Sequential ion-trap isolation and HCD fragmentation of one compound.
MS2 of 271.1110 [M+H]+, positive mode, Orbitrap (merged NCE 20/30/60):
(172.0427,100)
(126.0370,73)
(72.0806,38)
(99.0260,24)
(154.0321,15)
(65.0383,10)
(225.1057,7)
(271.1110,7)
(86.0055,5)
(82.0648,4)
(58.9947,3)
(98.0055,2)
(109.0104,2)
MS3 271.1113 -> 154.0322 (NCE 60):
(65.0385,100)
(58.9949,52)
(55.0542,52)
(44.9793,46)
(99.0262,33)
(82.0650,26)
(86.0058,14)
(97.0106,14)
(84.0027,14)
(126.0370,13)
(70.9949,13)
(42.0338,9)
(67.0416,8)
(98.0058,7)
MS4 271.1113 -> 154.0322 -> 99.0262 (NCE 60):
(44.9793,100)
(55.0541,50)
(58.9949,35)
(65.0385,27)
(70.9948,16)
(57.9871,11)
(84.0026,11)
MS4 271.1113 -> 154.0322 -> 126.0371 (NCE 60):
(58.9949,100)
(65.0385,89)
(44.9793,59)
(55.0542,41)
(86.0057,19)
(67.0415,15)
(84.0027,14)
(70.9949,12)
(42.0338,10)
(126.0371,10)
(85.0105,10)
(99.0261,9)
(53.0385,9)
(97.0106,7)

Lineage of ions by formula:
C12H19N2O3S+ -(C5H11NO2)-> C7H8NOS+ -(C2HNO)-> C5H7S+
C12H19N2O3S+ -(C5H11NO2)-> C7H8NOS+ -(CO)-> C6H8NS+
Which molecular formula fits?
C12H18N2O3S
In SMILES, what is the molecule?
CCCN(CC(=O)O)C(=O)c1ncsc1C(C)C
